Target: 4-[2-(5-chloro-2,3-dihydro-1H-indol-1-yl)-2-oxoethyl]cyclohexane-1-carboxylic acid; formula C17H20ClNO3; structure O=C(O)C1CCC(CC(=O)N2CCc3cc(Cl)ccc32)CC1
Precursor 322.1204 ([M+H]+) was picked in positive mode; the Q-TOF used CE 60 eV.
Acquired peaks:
Peak;m/z;rel. int. %;assignment
1;79.055;17;C6H7+
2;81.071;32;C6H9+
3;95.086;21;C7H11+
4;116.050;6;C8H6N+
5;117.058;88;C8H7N+
6;119.073;41;C8H9N+
7;125.016;8;C7H6Cl+
8;126.034;6;C9H4N+
9;127.042;13;C9H5N+
10;145.053;24;C9H7NO+
11;152.027;27;C8H7ClN+
12;154.042;10;C8H9ClN+
13;162.011;100;C9H5ClN+
14;180.022;9;C9H7ClNO+
CCS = 175.9
